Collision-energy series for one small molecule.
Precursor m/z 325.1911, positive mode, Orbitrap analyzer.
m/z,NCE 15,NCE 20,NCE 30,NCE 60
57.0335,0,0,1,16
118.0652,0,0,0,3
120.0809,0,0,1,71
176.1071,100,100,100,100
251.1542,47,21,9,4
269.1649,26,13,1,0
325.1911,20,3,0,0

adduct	[M+H]+
fragments	269.1649 C17H21N2O+, 251.1542 C17H19N2+, 176.1071 C11H14NO+, 120.0809 C8H10N+, 57.0335 C3H5O+
formula	C20H24N2O2
smiles	CCC(=O)N(CCN(C(=O)CC)c1ccccc1)c1ccccc1
